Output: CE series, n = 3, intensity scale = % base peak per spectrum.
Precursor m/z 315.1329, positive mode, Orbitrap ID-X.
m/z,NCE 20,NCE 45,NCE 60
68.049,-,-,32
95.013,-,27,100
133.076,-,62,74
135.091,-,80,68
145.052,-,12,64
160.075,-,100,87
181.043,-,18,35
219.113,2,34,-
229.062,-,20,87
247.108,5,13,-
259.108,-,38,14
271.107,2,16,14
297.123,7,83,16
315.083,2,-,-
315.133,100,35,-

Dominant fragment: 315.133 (C17H19N2O4+) at low energy, 95.013 (C5H3O2+) at high energy.
Selected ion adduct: [M+H]+
What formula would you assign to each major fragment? 297.123 C17H17N2O3+; 271.107 C15H15N2O3+; 259.108 C14H15N2O3+; 247.108 C13H15N2O3+; 229.062 C12H9N2O3+; 219.113 C12H15N2O2+; 160.075 C10H10NO+; 145.052 C9H7NO+
Assigned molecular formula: C17H18N2O4
Best-matching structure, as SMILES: COc1ccc(NC(=O)c2ccco2)cc1N1CCCCC1=O
